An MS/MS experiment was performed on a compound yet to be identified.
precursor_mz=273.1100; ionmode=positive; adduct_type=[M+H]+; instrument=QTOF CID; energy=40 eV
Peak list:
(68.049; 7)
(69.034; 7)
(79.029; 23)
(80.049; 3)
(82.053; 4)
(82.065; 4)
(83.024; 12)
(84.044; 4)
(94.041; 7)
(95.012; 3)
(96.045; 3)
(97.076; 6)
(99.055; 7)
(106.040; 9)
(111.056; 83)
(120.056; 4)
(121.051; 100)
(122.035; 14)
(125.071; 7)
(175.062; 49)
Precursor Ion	C12H13N6O2+
Fragments	175.062 C8H7N4O+; 121.051 C5H5N4+; 111.056 C5H7N2O+; 83.024 C3H3N2O+; 79.029 C4H3N2+
Formula	C12H12N6O2
Smiles	C(Cc1nc(C)no1)Cc1nc(-c2cnccn2)no1
